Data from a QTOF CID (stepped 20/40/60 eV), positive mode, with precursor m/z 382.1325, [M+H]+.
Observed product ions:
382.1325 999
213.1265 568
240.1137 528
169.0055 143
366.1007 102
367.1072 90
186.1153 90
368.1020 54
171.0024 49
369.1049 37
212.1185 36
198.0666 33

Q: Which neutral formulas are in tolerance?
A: C21H20ClN3O2 (+2.1 ppm), C12H24F4N3O2PS (-2.8 ppm), C13H23F4NO5S (+5.0 ppm), C10H22ClF2N5O6 (+6.7 ppm), C15H25Cl2N3O4 (+7.9 ppm); 115 CHNOPSFCl formulas within 10 ppm
Q: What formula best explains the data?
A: C21H20ClN3O2
Q: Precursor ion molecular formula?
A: C21H21ClN3O2+
Q: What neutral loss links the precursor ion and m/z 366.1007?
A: CH4
Q: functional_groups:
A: amide; methoxy; benzene ring; imidazole; aryl chloride
Q: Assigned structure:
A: COc1cc(Cl)ccc1C(=O)Nc1ccc(-c2cn3c(n2)CCCC3)cc1
